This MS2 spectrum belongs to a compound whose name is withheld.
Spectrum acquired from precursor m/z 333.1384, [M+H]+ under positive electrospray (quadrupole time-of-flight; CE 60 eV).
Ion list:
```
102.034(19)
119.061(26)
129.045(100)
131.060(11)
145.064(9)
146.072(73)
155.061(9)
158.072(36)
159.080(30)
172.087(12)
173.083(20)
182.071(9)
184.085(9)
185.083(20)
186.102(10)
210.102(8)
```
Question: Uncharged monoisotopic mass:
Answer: 332.1307
Question: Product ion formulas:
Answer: 185.083 C10H9N4+; 173.083 C9H9N4+; 158.072 C9H8N3+; 146.072 C8H8N3+; 129.045 C8H5N2+
Question: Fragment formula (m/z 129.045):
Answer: C8H5N2+
Question: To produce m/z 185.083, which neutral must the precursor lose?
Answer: C6H12O2S
Question: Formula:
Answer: C16H20N4O2S
Question: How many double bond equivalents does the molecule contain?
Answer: 9
Question: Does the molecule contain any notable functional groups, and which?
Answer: sulfone; tertiary amine; benzene ring; pyrimidine
Question: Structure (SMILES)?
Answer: C=CCN(Cc1nc(N)c2ccccc2n1)C1CCS(=O)(=O)C1
